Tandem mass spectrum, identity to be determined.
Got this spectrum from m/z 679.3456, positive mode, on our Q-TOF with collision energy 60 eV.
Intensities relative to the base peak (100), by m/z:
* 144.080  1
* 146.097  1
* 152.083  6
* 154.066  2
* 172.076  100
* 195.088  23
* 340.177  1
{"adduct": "[2M+H]+", "neutral_mass": "339.1695", "precursor_ion": "C36H43N10O4+", "fragments": "195.088 C8H11N4O2+, 172.076 C11H10NO+, 152.083 C7H10N3O+", "formula": "C18H21N5O2", "rdbe": "11", "groups": "amide; benzene ring; indole; piperidine", "smiles": "CCn1c(C(=O)N2CCC(c3nc(=O)[nH][nH]3)CC2)cc2ccccc21"}
